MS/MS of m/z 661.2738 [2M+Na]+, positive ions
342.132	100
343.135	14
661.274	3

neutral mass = 319.1420
formula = C17H21NO5
precursor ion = C34H42N2NaO10+
instrument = Bruker timsTOF Pro 2
collision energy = 20 eV
ccs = 261.9
